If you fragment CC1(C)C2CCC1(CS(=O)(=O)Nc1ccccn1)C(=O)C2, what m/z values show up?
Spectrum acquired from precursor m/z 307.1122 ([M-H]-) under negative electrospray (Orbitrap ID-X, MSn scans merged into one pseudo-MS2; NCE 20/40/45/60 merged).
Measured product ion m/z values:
S (over 30%): 50.0033,91.0297 [C5H3N2-],93.0453 [C5H5N2-],307.1107 [C15H19N2O3S-]
M (5 to 30%): 40.0190,66.0346,92.0373 [C5H4N2-],155.9985 [C5H4N2O2S-]
W (up to 5%): 137.0963 [C9H13O-],181.0854
